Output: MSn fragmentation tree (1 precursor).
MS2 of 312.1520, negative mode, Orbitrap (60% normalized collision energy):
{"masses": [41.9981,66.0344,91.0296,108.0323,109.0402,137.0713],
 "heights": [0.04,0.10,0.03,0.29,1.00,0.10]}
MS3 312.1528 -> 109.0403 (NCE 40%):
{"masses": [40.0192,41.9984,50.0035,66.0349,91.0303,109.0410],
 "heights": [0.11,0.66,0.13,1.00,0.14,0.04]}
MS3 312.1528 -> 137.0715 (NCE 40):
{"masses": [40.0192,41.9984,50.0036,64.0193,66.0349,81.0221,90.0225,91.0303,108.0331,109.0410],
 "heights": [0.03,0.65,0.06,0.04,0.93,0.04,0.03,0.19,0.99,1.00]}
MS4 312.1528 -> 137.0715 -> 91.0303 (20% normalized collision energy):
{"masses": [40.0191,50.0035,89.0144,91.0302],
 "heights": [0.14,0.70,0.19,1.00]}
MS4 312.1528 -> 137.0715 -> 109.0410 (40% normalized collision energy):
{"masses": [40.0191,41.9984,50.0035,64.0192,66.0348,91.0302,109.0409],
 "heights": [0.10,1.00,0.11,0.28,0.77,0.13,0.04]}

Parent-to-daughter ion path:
C15H20F2N3O2- -(C10H15F2NO)-> C5H5N2O-
C15H20F2N3O2- -(C8H11F2NO)-> C7H9N2O- -(C2H6O)-> C5H3N2-
C15H20F2N3O2- -(C8H11F2NO)-> C7H9N2O- -(C2H4)-> C5H5N2O-
{"adduct": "[M-H]-", "formula": "C15H21F2N3O2", "smiles": "O(CC)c1cccc(NC(=O)NC2(C)CCC(F)(F)CC2)n1"}
